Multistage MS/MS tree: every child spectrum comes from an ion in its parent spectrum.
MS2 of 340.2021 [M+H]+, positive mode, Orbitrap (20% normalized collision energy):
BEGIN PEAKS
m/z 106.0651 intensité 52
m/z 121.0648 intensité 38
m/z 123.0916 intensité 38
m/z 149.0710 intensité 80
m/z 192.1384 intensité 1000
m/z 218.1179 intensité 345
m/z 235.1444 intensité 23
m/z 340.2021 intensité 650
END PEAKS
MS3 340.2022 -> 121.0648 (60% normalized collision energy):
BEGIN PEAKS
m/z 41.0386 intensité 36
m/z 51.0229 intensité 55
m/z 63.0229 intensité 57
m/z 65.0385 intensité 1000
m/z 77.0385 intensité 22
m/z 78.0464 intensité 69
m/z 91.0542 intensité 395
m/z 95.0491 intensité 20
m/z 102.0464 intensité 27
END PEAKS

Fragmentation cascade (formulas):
C20H26N3O2+ -(C12H17N3O)-> C8H9O+
Molecular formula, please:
C20H25N3O2
Proposed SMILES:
C1CCC(Cc2ccccc2OC)N1C(=O)NCCc1cccnc1
